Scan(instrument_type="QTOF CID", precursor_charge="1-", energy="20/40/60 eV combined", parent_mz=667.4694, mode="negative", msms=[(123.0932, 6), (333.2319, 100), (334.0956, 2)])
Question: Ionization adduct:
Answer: [2M-H]-
Question: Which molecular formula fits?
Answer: C18H30N4O2
Question: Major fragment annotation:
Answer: 123.0932 C7H11N2-
Question: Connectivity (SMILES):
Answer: CC(C)Cc1cc(C(=O)NC2CCN(CC3CCOC3)CC2)[nH]n1
